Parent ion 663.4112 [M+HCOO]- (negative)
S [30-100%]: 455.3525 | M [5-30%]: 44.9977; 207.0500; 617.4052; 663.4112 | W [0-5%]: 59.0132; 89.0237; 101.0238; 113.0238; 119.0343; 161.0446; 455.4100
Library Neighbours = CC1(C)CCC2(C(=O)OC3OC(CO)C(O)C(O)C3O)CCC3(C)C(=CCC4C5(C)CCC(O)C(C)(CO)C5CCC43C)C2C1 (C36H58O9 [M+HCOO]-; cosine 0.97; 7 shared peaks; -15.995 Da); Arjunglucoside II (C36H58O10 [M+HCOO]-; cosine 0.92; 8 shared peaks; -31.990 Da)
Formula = C36H58O8
Fragments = 617.4052 C36H57O8-, 455.3525 C30H47O3-, 207.0500 C7H11O7-, 119.0343 C4H7O4-, 44.9977 CHO2-
Neutral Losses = CH2O2 (formic acid from the adduct) to 617.4052
Class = Lipids and lipid-like molecules / Prenol lipids
Np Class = Terpenoids > Triterpenoids
Groups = ester; alcohol; glycoside
Smiles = CC1(C)CCC2(C(=O)OC3OC(CO)C(O)C(O)C3O)CCC3(C)C(=CCC4C5(C)CCC(O)C(C)(C)C5CCC43C)C2C1
Reported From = Panax japonicus, Hemsleya macrosperma, Hemsleya graciliflora and others
Instrument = Orbitrap ID-X
Collision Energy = NCE 20
